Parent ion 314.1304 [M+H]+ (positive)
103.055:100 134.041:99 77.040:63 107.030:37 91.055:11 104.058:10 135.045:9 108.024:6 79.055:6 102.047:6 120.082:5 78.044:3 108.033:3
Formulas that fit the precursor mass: C17H16FN3O2 (+1.5 ppm), C9H20FN5O4S (+3.6 ppm), C20H15N3O (+5.1 ppm), C14H20FN3O2S (-9.3 ppm); 34 CHNOPSFCl formulas within 10 ppm. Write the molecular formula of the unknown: C17H16FN3O2. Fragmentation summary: 134.041 C8H5FN+; 107.030 C7H4F+; 103.055 C8H7+. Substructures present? alcohol, nitrile, urea, benzene ring, aryl fluoride. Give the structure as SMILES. N#Cc1ccc(F)c(CNC(=O)NC(CO)c2ccccc2)c1. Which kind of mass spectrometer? Bruker timsTOF Pro 2. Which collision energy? 60 eV. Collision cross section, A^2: 171.3.
